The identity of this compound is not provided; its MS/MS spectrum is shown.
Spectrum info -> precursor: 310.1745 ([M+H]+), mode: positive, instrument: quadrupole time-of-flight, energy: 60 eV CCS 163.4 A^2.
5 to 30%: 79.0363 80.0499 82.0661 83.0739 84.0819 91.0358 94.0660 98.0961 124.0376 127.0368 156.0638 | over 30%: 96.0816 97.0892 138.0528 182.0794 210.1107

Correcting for [M+H]+, the parent compound comes out at 310.1745 - 1.0073 = 309.1672 Da.
formula_candidates=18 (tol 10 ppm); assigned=C13H22F3N3O2; error=+2.6 ppm; rdbe=3
Taking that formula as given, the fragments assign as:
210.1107 C9H15F3NO+, loss of C4H8N2O
182.0794 C7H11F3NO+, loss of C6H12N2O
156.0638 C5H9F3NO+, loss of C8H14N2O
138.0528 C5H7F3N+, loss of C8H16N2O2
97.0892 C6H11N+, loss of C7H12F3N2O2
96.0816 C6H10N+, loss of C7H13F3N2O2
82.0661 C5H8N+, loss of C8H15F3N2O2
Proposed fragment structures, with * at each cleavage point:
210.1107 *C1CCCN(CC(C)(O)C(F)(F)F)C1
97.0892 *CN1CCCC(*)C1
96.0816 *CN1CCCC(*)C1
82.0661 *C1CCCN(*)C1
The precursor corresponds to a C13H22F3N3O2 species with structure CC(O)(CN1CCCC(N2CCNCC2=O)C1)C(F)(F)F.
